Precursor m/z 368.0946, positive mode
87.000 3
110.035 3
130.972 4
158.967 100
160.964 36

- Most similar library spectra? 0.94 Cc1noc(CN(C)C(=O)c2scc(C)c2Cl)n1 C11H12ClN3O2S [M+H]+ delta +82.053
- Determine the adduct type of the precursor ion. [M+H]+
- How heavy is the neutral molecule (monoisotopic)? 367.0870
- Molecular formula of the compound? C15H18ClN5O2S
- Give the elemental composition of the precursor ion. C15H19ClN5O2S+
- Which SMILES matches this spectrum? C1CN(C(=O)c2scc(C)c2Cl)CCC1n1cnc(C(N)=O)c1N
- Which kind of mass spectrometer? Bruker timsTOF Pro 2
- Collision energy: 60 eV
- CCS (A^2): 187.7
